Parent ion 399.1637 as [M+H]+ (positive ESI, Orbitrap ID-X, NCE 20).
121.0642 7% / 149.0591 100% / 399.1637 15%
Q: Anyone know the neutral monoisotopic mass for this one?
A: 398.1566
Q: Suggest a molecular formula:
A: C18H21F3N4O3
Q: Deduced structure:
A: CCOc1ccccc1C(=O)N1CCC(n2nc(C(F)(F)F)n(C)c2=O)CC1
